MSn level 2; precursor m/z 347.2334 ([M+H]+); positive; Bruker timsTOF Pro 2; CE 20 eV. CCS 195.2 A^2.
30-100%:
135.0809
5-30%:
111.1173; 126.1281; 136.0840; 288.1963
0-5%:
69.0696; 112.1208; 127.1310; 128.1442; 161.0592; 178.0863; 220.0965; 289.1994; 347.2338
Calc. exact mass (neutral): 346.2256. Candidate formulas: C20H30N2O3 (+1.4 ppm), C15H31ClN6O (+3.9 ppm), C20H30F4 (-6.5 ppm); 19 CHNOPSFCl formulas within 10 ppm. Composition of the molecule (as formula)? C20H30N2O3. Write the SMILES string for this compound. COc1ccc(C(CC(=O)NC2CCCCCCC2)NC(C)=O)cc1. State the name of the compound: N-cyclooctyl-3-acetamido-3-(4-methoxyphenyl)propanamide.
